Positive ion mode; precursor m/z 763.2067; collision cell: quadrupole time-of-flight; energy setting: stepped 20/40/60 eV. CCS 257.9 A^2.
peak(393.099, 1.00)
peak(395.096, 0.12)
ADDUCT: [2M+Na]+
FORMULA: C20H19ClN2O3
